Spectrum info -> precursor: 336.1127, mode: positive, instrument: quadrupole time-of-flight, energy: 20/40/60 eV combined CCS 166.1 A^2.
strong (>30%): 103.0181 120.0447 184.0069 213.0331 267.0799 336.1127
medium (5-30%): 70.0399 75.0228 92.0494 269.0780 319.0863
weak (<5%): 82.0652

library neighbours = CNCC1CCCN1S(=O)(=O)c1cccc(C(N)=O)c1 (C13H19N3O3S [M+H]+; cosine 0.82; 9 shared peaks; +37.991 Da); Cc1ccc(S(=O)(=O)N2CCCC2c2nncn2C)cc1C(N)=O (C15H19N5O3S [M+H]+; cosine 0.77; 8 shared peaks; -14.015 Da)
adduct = [M+H]+
candidate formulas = C14H23ClNO4P (+0.3 ppm), C14H17N5O3S (+0.6 ppm), C12H19F2N5S2 (+1.3 ppm); 70 CHNOPSFCl formulas within 10 ppm
formula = C14H17N5O3S
fragments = 267.0799 C12H15N2O3S+; 120.0447 C7H6NO+; 103.0181 C7H3O+
groups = amide; sulfonamide; benzene ring; piperidine
name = 4-{[4-(1H-1,2,4-triazol-1-yl)piperidin-1-yl]sulfonyl}benzamide
smiles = NC(=O)c1ccc(S(=O)(=O)N2CCC(n3cncn3)CC2)cc1
